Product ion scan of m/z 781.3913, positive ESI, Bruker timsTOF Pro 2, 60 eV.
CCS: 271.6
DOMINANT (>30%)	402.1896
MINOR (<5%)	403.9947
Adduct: [2M+Na]+
Formula: C21H25N5O2
Fragments: 402.1896 C21H25N5NaO2+
